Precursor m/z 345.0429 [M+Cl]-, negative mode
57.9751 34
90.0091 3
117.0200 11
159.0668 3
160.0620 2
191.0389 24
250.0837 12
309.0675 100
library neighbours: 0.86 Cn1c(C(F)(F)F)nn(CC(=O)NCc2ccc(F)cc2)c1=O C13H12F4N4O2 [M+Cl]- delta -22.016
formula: C13H10N8S
fragments: 309.0675 C13H9N8S-, 117.0200 C5HN4-, 90.0091 C4N3-
smiles: Cn1c(Sc2ncc(C#N)c(N)n2)nnc1-c1ccncc1
instrument: Orbitrap ID-X
collision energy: stepped or merged NCE 15/20/60
